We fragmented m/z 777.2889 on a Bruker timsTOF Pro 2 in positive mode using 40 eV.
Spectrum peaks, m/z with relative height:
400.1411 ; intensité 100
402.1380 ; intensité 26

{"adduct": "[2M+Na]+", "neutral_mass": "377.1506", "formula": "C19H24ClN3O3", "precursor_ion": "C38H48Cl2N6NaO6+"}
